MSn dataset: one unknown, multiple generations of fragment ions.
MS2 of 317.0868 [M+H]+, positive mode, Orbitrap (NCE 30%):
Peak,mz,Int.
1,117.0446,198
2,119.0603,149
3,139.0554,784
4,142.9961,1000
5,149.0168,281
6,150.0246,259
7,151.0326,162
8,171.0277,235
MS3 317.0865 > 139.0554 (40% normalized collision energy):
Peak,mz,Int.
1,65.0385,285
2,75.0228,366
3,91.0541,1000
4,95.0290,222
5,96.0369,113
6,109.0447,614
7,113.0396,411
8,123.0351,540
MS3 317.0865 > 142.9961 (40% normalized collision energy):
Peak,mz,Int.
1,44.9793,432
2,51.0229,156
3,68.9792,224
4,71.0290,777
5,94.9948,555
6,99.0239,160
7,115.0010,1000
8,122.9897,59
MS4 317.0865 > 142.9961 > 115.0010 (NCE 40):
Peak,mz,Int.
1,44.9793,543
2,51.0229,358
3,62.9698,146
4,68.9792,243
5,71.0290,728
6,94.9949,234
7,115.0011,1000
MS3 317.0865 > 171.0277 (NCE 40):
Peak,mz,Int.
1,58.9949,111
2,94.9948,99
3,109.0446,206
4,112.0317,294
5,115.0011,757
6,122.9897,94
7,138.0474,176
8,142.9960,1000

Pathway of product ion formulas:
C15H14FN4OS+ -(C7H6N4S)-> C8H8FO+
C15H14FN4OS+ -(C7H6N4)-> C8H8FOS+
Assigned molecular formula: C15H13FN4OS. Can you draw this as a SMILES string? c1ccc(OCCSc2nnnn2-c2ccccc2)c(F)c1.
